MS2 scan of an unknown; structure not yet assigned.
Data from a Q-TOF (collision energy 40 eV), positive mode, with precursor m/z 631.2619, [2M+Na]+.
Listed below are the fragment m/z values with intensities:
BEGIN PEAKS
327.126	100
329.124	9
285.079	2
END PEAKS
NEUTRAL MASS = 304.1358
PRECURSOR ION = C30H40N8NaO2S2+
FRAGMENTS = 327.126 C15H20N4NaOS+
FORMULA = C15H20N4OS
RDBE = 8
GROUPS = amide, thioether, benzene ring
SMILES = C(CSc1nncn1C(C)C)C(=O)Nc1ccccc1C
